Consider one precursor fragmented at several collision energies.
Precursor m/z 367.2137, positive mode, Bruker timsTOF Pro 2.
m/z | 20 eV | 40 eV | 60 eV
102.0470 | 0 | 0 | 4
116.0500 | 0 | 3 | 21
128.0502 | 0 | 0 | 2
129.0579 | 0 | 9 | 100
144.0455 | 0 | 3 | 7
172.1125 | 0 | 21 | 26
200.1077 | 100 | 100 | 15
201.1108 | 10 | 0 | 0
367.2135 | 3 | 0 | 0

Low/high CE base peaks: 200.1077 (C13H14NO+) / 129.0579 (C9H7N+).
Which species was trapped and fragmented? [M+H]+. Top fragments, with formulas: 200.1077 C13H14NO+, 172.1125 C12H14N+, 129.0579 C9H7N+, 116.0500 C8H6N+. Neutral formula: C21H26N4O2. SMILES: Cc1nc(C2CCCCN2C(=O)c2cccc3c2ccn3CC(C)C)no1.
